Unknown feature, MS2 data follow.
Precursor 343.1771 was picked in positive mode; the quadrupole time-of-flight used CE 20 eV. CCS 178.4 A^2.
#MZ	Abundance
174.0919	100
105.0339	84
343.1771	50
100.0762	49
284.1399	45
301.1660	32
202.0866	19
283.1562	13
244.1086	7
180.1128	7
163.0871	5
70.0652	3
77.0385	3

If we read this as [M+H]+, the neutral should be 343.1771 - 1.0073 = 342.1698 Da.
10 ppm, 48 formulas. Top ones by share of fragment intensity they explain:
C11H22N10OS -0.2 ppm, 100%
C18H22N4O3 +1.8 ppm, 100%
C13H23ClN8O +4.4 ppm, 100%
Candidate C18H22N4O3 preferred (+1.8 ppm, RDBE 10); candidates such as C11H22N10OS achieve the same coverage only with more heteroatom kinds.
Annotated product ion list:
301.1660 C16H21N4O2+, loss of ketene (C2H2O)
284.1399 C16H18N3O2+, loss of C2H5NO
174.0919 C11H12NO+, loss of C7H11N3O2
105.0339 C7H5O+, loss of C11H18N4O2; benzoyl
100.0762 C5H10NO+, loss of C13H13N3O2
Our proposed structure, CC(=O)NC(C)(C)c1noc(C2CCCN2C(=O)c2ccccc2)n1, matches the formula C18H22N4O3.
Some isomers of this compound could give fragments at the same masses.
